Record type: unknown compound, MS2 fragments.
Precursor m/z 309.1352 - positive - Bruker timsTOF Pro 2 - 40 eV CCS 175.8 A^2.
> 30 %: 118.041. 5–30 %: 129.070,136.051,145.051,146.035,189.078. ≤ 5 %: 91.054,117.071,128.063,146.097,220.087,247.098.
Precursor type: [M+H]+
PRECURSOR_FORMULA: C17H17N4O2+
Which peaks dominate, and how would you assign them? 146.035 C7H4N3O+; 145.051 C7H5N4+; 118.041 C6H4N3+
Give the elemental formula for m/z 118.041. C6H4N3+
Structurally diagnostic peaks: 91.054 = benzyl/tropylium
What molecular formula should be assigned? C17H16N4O2
Functional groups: amide, benzene ring, pyridine, morpholine, imidazole
Deduced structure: O=C(c1ccc2nc[nH]c2n1)N1CCOC(c2ccccc2)C1
